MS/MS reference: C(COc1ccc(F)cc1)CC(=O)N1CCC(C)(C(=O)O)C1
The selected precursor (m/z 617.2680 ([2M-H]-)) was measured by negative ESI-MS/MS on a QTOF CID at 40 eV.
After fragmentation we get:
above 30% of base peak:
308.1300 [C16H19FNO4-]
5-30%:
128.0714 [C6H10NO2-]	111.0246 [C6H4FO-]
below 5%:
196.0978 [C10H14NO3-]
Ion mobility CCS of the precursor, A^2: 243.4
